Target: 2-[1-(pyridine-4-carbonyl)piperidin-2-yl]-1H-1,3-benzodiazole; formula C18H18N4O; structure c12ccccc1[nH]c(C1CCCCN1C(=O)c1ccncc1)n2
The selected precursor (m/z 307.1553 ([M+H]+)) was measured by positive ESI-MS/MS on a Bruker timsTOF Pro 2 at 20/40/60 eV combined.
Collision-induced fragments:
x = [78.0348,84.0818,106.0294,119.0610,131.0611,132.0684,156.0689,157.0766,158.0840,169.0768,175.0874,185.1081,189.1031,224.0827,238.0982,307.1564];
int = [26,22,55,13,5,3,5,8,3,5,3,15,7,9,7,100];
ion = ["C5H4N+","C5H10N+","C6H4NO+","C7H7N2+","C8H7N2+","C8H8N2+","C10H8N2+","C10H9N2+","C10H10N2+","C11H9N2+","C10H11N2O+","C12H13N2+","C11H13N2O+","","","C18H19N4O+"]
